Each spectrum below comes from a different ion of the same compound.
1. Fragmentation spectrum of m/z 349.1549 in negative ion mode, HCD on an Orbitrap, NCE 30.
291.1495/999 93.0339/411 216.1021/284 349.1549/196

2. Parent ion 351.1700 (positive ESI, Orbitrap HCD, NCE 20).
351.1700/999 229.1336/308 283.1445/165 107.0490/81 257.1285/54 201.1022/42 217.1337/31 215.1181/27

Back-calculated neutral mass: 350.1622 from 349.1549 as [M-H]-, 350.1627 from 351.1700 as [M+H]+.
- From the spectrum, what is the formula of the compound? C21H22N2O3
- Note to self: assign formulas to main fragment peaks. from the [M+H]+ precursor, 283.1445 C17H19N2O2+, 257.1285 C15H17N2O2+, 229.1336 C14H17N2O+, 201.1022 C12H13N2O+, 107.0490 C7H7O+
- Molecular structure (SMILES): O=C(COc1ccccc1)Nc1ccc2c(c1)N(C(=O)C1CC1)CCC2
